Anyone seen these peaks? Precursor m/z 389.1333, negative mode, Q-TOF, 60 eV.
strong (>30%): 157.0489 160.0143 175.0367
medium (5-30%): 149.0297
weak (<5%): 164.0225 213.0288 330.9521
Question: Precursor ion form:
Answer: [M+HCOO]-
Question: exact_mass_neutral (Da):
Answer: 344.1348
Question: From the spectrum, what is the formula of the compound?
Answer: C16H19F3N2O3
Question: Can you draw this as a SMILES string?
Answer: COc1ccc(CNC(=O)NC2CC3CCC2O3)c(C(F)(F)F)c1
